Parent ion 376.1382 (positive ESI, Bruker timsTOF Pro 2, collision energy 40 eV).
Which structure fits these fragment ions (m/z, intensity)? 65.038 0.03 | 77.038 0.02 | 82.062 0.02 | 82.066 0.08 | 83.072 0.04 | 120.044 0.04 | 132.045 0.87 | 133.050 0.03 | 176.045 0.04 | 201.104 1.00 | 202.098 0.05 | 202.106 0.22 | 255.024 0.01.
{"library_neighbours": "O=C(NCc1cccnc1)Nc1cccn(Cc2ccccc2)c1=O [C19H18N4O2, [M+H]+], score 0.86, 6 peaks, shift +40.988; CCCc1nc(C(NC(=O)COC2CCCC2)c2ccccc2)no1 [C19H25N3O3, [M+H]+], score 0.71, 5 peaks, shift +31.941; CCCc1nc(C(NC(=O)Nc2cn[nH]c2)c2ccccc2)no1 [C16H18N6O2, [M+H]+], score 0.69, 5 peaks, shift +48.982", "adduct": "[M+Na]+", "neutral_mass": "353.1488", "formula": "C18H19N5O3", "diagnostic_ions": "77.038 = phenyl", "smiles": "O=C(NC1CC1)c1noc(C2CCCN2Cc2nc3ccccc3o2)n1"}
